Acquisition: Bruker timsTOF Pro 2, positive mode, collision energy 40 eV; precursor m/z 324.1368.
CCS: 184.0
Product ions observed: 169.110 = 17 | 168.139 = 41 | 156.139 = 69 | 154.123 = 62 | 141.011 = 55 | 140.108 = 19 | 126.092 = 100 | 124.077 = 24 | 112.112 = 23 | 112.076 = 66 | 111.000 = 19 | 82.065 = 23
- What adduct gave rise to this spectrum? [M+H]+
- Neutral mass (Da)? 323.1288
- Determine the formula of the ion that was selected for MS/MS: C17H23ClNO3+
- Give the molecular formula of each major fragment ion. 156.139 C9H18NO+; 126.092 C7H12NO+; 112.076 C6H10NO+
- Write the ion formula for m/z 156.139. C9H18NO+
- What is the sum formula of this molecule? C17H22ClNO3
- What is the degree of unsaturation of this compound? 7
- Best-matching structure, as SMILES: O=C(COc1ccc(Cl)cc1)N1CCC(C2CCOC2)CC1
